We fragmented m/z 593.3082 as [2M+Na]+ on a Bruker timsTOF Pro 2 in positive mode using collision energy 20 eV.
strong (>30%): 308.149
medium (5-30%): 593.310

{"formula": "C15H19N5O", "fragments": "308.149 C15H19N5NaO+"}
